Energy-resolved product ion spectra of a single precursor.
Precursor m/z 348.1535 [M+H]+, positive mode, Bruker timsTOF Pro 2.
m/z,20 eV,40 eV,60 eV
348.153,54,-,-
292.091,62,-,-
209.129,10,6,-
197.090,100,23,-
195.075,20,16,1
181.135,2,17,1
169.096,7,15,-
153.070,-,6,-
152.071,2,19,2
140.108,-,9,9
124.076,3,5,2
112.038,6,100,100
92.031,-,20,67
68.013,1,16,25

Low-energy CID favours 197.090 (C7H12F3N2O+), whereas high-energy CID favours 112.038 (C3H5F3N+).
{"fragments": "292.091 C11H13F3N3O3+, 209.129 C11H17N2O2+, 197.090 C7H12F3N2O+, 195.075 C7H10F3N2O+, 169.096 C6H12F3N2+, 112.038 C3H5F3N+, 92.031 C3H4F2N+, 68.013 C3H2NO+", "formula": "C15H20F3N3O3", "smiles": "CCC(C)c1cc(C(=O)N(C)C2CCN(CC(F)(F)F)C2=O)on1", "name": "3-(butan-2-yl)-N-methyl-N-[2-oxo-1-(2,2,2-trifluoroethyl)pyrrolidin-3-yl]-1,2-oxazole-5-carboxamide"}
